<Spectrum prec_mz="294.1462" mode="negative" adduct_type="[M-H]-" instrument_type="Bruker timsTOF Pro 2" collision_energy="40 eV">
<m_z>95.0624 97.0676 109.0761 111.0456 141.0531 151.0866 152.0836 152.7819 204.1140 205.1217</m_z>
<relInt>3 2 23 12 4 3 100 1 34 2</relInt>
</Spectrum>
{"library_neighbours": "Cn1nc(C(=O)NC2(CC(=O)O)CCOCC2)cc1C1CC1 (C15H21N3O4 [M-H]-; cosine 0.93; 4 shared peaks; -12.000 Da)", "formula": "C14H21N3O4", "smiles": "CCc1cc(C(=O)NC2(CC(=O)O)CCOCC2)n(C)n1"}
